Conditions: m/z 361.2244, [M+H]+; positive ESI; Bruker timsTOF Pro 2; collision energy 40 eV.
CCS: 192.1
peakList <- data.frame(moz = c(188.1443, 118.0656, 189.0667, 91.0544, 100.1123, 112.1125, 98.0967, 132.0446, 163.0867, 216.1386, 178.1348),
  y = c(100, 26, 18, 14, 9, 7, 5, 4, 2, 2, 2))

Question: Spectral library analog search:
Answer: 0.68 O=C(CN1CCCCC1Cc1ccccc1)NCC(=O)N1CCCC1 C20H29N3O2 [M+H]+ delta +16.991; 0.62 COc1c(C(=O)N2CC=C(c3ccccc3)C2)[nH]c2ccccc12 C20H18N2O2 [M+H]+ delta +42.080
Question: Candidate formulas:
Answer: C19H28N4O3 (+2.7 ppm), C16H32ClF3N2O (+4.4 ppm), C14H28F4N4O2 (+6.3 ppm), C14H26F2N8O (-7.3 ppm), C16H30ClFN6 (-9.2 ppm); 28 CHNOPSFCl formulas within 10 ppm
Question: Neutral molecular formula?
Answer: C19H28N4O3
Question: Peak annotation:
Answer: 189.0667 C10H9N2O2+, 188.1443 C13H18N+, 118.0656 C8H8N+, 100.1123 C6H14N+, 91.0544 C7H7+
Question: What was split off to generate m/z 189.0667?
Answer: C9H20N2O
Question: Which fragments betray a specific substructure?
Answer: 91.0544 = benzyl/tropylium
Question: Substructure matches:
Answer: amide, imide, secondary amine, urea, benzene ring, piperidine
Question: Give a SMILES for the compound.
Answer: CCNC(=O)NC(=O)CNC(C(=O)N1CCC(C)CC1)c1ccccc1
